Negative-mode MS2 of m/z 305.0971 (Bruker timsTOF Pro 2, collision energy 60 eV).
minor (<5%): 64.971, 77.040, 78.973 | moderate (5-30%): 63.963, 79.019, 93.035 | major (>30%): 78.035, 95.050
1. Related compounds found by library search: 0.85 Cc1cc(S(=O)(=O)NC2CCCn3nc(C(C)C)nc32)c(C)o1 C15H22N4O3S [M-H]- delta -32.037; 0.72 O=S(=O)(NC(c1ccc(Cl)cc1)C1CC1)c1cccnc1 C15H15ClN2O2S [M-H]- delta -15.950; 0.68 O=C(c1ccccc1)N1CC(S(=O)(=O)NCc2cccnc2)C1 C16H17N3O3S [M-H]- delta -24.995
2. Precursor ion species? [M-H]-
3. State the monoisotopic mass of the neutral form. 306.1038
4. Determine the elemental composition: C15H18N2O3S
5. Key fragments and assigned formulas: 95.050 C6H7O-; 78.035 C5H4N-; 63.963 O2S-
6. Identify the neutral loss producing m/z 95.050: C9H10N2O2S
7. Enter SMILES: Cc1cc(S(=O)(=O)NC(c2cccnc2)C2CC2)c(C)o1
